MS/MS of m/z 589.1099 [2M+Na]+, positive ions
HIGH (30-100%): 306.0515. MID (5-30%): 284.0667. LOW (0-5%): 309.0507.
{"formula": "C13H14ClNO4", "precursor_ion": "C26H28Cl2N2NaO8+", "instrument": "Bruker timsTOF Pro 2", "collision_energy": "20 eV", "ccs": "219.8"}
